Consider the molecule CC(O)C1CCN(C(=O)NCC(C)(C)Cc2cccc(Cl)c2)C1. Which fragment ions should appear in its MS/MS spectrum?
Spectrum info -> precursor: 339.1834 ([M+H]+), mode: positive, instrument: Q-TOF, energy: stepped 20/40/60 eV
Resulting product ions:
- DOMINANT: 116.108 [C6H14NO+], 98.097 [C6H12N+], 339.184 [C18H28ClN2O2+]
- INTERMEDIATE: 125.016 [C7H6Cl+], 142.087 [C7H12NO2+], 69.070 [C5H9+], 139.032, 70.067 [C4H8N+], 68.050 [C4H6N+], 81.070 [C6H9+]
- MINOR: 103.055, 69.057 [C4H7N+], 96.082 [C6H10N+]
CCS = 176.5
